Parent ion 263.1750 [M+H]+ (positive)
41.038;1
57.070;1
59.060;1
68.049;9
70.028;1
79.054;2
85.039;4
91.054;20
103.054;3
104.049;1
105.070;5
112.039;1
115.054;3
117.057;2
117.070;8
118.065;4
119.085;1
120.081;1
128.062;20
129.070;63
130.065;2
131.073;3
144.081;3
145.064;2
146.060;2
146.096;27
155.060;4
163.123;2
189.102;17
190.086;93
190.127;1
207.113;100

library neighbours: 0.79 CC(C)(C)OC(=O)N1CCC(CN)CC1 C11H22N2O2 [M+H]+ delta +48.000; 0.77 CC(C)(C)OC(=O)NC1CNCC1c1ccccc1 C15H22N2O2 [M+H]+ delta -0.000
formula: C15H22N2O2
precursor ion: C15H23N2O2+
neutral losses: C4H8 (butene) to 207.113
groups: primary amine, carbamate, benzene ring, pyrrolidine
smiles: CC(C)(C)OC(=O)N1CC(N)C(c2ccccc2)C1
instrument: Orbitrap ID-X
collision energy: NCE 15/20/60 merged
